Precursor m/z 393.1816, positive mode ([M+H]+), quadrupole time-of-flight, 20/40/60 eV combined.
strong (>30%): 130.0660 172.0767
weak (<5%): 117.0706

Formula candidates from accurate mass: C16H30ClN4O3P (-0.2 ppm), C14H26FN6O4P (+1.5 ppm), C23H24N2O4 (+1.8 ppm), C17H32ClF3O2S (-5.2 ppm), C16H31ClF2O6 (-8.7 ppm); 110 CHNOPSFCl formulas within 10 ppm
Chemical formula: C23H24N2O4
Major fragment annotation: 172.0767 C11H10NO+, 130.0660 C9H8N+
Common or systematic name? 4-[2-(2-acetyl-1,2-dihydroisoquinolin-1-yl)acetamido]-4-phenylbutanoic acid
Structure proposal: CC(=O)N1C=Cc2ccccc2C1CC(=O)NC(CCC(=O)O)c1ccccc1
